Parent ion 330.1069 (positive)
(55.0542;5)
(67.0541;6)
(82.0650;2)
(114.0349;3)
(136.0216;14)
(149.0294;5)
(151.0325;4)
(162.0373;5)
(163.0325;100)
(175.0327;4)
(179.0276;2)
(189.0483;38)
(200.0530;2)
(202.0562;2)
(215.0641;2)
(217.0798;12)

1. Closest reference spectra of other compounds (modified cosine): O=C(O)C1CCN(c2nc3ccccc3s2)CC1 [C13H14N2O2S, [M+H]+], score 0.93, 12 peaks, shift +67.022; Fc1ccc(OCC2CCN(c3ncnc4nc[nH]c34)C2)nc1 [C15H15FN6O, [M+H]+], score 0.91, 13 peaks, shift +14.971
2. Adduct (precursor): [M+H]+
3. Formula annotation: C17H16FN3OS
4. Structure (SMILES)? Fc1ccc(OCC2CCN(c3nc4ccccc4s3)C2)nc1
5. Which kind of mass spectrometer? Orbitrap ID-X
6. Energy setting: NCE 60
